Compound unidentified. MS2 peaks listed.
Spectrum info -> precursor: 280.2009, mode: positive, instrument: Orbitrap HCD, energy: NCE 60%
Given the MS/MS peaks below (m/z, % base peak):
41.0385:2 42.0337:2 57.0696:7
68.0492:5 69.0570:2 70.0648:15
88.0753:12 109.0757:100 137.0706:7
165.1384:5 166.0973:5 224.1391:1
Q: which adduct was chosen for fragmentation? [M+H]+
Q: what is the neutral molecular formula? C15H25N3O2
SMILES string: Cc1nn(CC(C)C)c(C)c1CC(=O)N1CC(C)(O)C1
